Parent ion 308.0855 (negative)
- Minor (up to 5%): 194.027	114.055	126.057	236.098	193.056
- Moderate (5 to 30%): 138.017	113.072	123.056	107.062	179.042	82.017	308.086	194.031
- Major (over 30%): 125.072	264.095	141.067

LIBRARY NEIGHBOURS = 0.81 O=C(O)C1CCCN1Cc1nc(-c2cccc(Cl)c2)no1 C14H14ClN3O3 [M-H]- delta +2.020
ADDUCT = [M-H]-
CANDIDATE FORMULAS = C14H13F2N3O3 (+0.9 ppm), C9H16FN5O4S (+6.7 ppm), C10H19ClF3NO4 (-8.7 ppm); 49 CHNOPSFCl formulas within 10 ppm
FORMULA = C14H13F2N3O3
NEUTRAL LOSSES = CO2 (carbon dioxide) to 264.095
RDBE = 9
SMILES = O=C(O)C1CCCN1Cc1nc(-c2ccc(F)c(F)c2)no1
INSTRUMENT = Bruker timsTOF Pro 2
COLLISION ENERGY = 20 eV
CCS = 176.7
